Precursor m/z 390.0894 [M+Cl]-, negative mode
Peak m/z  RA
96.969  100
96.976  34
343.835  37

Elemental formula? C18H18ClN5O. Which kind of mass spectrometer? Orbitrap ID-X. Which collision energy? NCE 15.
